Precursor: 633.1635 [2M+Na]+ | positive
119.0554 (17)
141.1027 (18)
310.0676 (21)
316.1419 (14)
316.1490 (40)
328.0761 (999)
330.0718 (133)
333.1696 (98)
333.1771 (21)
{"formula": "C11H19N3O3S2", "smiles": "Cc1nc(S(=O)(=O)N2CCS(=O)C(C)(C)C2)cn1C", "instrument": "Bruker timsTOF Pro 2", "collision_energy": "40 eV", "ccs": "237.4"}
